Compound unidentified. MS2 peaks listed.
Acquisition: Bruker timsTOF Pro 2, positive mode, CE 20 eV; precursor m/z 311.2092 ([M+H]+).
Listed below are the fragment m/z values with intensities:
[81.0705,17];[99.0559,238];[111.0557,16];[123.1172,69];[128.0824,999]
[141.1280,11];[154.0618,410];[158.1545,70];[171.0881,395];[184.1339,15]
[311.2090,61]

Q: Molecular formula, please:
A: C15H26N4O3
Q: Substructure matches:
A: alcohol, urea
Q: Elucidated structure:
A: Cc1noc(CCNC(=O)NC(C)(CO)C2CCCCC2)n1
